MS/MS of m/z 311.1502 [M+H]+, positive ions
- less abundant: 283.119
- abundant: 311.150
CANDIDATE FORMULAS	C17H18N4O2 (-0.2 ppm), C17H26OS2 (+1.3 ppm), C14H22ClF3N2 (+1.8 ppm), C9H22N6O4S (+1.9 ppm), C10H18N10S (-2.4 ppm); 18 CHNOPSFCl formulas within 5 ppm
FORMULA	C17H18N4O2
FRAGMENTS	283.119 C15H15N4O2+
CLASS	Triazoles
SMILES	CCCc1c(C(=O)OCC)cnc2nc(-c3ccccc3)nn12
NAME	ethyl 2-phenyl-7-propyl[1,2,4]triazolo[1,5-a]pyrimidine-6-carboxylate
INSTRUMENT	Orbitrap ID-X
COLLISION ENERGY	NCE 20%
